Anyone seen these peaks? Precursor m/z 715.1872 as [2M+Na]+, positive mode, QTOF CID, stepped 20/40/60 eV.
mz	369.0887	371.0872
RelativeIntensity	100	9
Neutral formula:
C17H18N2O4S
